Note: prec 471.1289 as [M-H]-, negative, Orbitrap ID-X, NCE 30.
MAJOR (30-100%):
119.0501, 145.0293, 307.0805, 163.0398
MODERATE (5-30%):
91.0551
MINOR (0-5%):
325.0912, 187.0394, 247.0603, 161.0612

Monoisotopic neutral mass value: 472.1369
State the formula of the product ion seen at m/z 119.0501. C8H7O-
Neutral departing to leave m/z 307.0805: C9H8O3
Candidate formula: C24H24O10
Annotated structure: O=C(C=Cc1ccc(O)cc1)OCC1OC(OC(=Cc2ccccc2)C(=O)O)C(O)C(O)C1O
